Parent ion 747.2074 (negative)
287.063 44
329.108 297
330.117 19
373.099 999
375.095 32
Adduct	[2M-H]-
Formula	C16H23ClN2O4S
Instrument	Bruker timsTOF Pro 2
Collision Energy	stepped 20/40/60 eV
Ccs	274.4
